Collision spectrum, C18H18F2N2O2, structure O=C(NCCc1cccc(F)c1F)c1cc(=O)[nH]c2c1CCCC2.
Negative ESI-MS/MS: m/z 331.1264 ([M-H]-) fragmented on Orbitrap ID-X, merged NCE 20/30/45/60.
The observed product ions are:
- tall [>30%]: 331.1264 [C18H17F2N2O2-], 148.0761 [C9H10NO-]
- medium [5-30%]: 291.1137 [C18H15N2O2-], 191.0818 [C10H11N2O2-], 127.0359 [C7H5F2-], 120.0449 [C7H6NO-], 41.9980 [CNO-]
- short [<5%]: 311.1208, 146.0605 [C9H8NO-], 120.0814 [C8H10N-]
